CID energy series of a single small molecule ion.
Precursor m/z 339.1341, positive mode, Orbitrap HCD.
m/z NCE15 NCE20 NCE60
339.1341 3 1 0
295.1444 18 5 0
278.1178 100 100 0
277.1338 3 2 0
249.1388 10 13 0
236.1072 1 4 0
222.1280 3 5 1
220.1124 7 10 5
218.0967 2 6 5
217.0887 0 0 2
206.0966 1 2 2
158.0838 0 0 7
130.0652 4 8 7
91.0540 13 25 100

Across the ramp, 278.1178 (C18H16NO2+) is the base peak at the low end and 91.0540 (C7H7+) at the high end.
Adduct: [M+H]+
Formula: C19H18N2O4
Smiles: O=C(NC(Cc1c[nH]c2ccccc12)C(=O)O)OCc1ccccc1
